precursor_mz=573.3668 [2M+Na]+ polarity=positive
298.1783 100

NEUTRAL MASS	275.1885
FORMULA	C17H25NO2
INSTRUMENT	Bruker timsTOF Pro 2
COLLISION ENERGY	20/40/60 eV combined
CCS	237.2
